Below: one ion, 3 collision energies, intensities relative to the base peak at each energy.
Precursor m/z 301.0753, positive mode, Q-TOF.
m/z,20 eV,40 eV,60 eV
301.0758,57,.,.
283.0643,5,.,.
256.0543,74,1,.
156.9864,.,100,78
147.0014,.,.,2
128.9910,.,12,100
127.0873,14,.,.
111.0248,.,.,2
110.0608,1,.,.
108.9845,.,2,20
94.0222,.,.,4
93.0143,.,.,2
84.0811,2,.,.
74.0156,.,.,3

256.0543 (C12H12ClFNO2+) is most intense at low collision energy but is overtaken by 128.9910 (C6H3ClF+) at high collision energy.
{"adduct": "[M+H]+", "formula": "C13H14ClFN2O3", "smiles": "NC(=O)C1(O)CCCN(C(=O)c2ccc(F)cc2Cl)C1"}
